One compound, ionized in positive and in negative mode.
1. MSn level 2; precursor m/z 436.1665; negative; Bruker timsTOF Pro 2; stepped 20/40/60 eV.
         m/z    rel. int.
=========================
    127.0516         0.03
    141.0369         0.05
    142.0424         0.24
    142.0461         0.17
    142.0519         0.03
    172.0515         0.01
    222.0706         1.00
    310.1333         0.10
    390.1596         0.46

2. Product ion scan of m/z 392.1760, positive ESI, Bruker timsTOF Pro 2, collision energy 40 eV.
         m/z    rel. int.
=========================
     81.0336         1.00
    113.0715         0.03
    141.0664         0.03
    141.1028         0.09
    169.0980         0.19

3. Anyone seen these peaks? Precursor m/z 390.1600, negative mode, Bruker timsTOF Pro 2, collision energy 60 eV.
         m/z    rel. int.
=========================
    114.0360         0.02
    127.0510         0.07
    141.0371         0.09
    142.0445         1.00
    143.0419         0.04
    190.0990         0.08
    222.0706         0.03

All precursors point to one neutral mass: 391.1683 from 436.1665 as [M+HCOO]-; 391.1687 from 392.1760 as [M+H]+; 391.1673 from 390.1600 as [M-H]-.
Based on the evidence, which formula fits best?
C18H25N5O3S
Fragmentation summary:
from the [M-H]- precursor, 190.0990 C10H12N3O-, 142.0445 C5H8N3S-, 141.0371 C7H9OS-, 127.0510 C5H7N2O2-
Structure, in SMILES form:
n1nc(C(C)C)n(Cc2ccco2)c1SCCCN1C(=O)NC(C)(C)C1=O
